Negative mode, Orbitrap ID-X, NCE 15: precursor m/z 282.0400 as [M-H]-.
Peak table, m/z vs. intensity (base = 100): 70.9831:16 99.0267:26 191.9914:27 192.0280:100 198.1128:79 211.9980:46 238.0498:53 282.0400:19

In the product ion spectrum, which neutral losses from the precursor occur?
CO2 (carbon dioxide) to 238.0498
Elemental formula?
C13H11F2NO2S
Anyone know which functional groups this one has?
carboxylic acid; benzene ring; thiazole; aryl fluoride
Structure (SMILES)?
CC(C)(C(=O)O)c1csc(-c2cc(F)ccc2F)n1
Which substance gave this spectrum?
2-[2-(2,5-difluorophenyl)-1,3-thiazol-4-yl]-2-methylpropanoic acid
